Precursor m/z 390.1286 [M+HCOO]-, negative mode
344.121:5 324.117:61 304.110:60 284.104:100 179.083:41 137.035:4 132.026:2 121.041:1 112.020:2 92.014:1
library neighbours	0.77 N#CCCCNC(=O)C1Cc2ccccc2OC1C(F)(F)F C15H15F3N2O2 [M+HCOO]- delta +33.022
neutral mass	345.1300
candidate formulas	C15H18F3N3O3 (+1.1 ppm), C10H19ClF3N7O (+3.6 ppm), C10H21F2N5O4S (+6.3 ppm); 66 CHNOPSFCl formulas within 10 ppm
formula	C15H18F3N3O3
rdbe	7
smiles	C1(C(N)=O)CN(C(=O)c2cccnc2OC(C)C)CC1C(F)(F)F
instrument	Bruker timsTOF Pro 2
collision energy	20 eV
ccs	192.9
